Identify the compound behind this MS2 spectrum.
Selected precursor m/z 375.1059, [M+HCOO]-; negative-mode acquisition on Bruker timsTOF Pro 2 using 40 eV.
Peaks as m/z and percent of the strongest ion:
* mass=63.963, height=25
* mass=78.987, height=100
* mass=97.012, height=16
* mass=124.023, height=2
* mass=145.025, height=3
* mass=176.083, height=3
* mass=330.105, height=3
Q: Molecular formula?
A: C14H22N2O3S2
Q: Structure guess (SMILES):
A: Cc1ccsc1CNC(=O)N1CCCC(S(C)(=O)=O)CC1
